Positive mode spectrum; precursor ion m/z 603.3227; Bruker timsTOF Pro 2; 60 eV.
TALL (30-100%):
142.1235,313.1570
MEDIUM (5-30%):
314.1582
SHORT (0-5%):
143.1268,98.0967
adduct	[2M+Na]+
formula	C13H26N2O3S
smiles	O=S(=O)(NC1CCCC1)C1CCCN(CCCO)C1
